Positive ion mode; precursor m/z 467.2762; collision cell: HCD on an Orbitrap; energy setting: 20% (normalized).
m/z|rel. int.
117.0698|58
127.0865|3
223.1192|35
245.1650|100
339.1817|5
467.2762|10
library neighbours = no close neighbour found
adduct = [M+H]+
neutral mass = 466.2692
candidate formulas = C25H42N2O2S2 (+0.3 ppm), C25H34N6O3 (-0.7 ppm), C23H43ClO7 (-1.7 ppm); 54 CHNOPSFCl formulas within 5 ppm
formula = C25H34N6O3
fragments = 245.1650 C15H21N2O+; 223.1192 C10H15N4O2+; 117.0698 C9H9+
groups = amide; tertiary amine; carbamate; benzene ring; piperazine; pyrimidine
smiles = CC(=O)N1CCN(Cc2ccc(C(C)Nc3nccc(N4C(=O)OCC4C(C)C)n3)cc2)CC1
name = Mutant IDH1 inhibitor
